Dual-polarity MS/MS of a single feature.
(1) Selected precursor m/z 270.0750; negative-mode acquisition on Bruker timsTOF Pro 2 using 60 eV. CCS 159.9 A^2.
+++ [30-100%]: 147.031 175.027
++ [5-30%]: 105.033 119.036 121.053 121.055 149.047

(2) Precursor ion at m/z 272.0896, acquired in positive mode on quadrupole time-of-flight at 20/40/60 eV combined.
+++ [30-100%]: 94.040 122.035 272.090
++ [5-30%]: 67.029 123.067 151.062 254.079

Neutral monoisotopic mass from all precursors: 271.0823 from 270.0750 as [M-H]-, 271.0823 from 272.0896 as [M+H]+.
1. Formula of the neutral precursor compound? C11H9N7O2
2. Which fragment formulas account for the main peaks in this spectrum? from the [M-H]- precursor, 175.027 C7H3N4O2-; 149.047 C6H5N4O-; 147.031 C6H3N4O-; 121.053 C5H5N4-; 119.036 C5H3N4-
3. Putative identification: 3-amino-N-[5-(furan-2-yl)-4H-1,2,4-triazol-3-yl]pyrazine-2-carboxamide
4. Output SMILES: Nc1nccnc1C(=O)Nc1nnc(-c2ccco2)[nH]1
